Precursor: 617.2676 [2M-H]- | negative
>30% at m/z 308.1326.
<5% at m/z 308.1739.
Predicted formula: C16H20FNO4. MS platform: Bruker timsTOF Pro 2. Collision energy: 20 eV. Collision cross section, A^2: 261.6.
